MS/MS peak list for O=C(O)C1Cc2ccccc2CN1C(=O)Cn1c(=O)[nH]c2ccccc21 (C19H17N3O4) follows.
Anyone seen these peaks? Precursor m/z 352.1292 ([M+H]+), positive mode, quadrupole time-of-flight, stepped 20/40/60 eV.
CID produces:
92.050 4; 105.070 3 [C8H9+]; 115.054 2 [C9H7+]; 117.058 3 [C8H7N+]; 119.061 56 [C7H7N2+]; 130.066 16 [C9H8N+]; 132.081 100 [C9H10N+]; 147.056 98 [C8H7N2O+]; 175.051 19 [C9H7N2O2+]; 178.087 27 [C10H12NO2+]; 306.123 5 [C18H16N3O2+]; 334.118 4 [C19H16N3O3+]; 352.129 3 [C19H18N3O4+]
